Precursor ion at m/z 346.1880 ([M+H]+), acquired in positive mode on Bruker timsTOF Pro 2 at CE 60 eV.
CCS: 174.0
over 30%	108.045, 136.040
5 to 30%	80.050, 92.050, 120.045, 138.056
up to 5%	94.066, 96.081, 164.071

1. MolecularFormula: C17H23N5O3
2. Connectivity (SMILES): c1cn(CC2(O)CCCN(C(=O)c3ccc(C)nc3OCC)C2)nn1
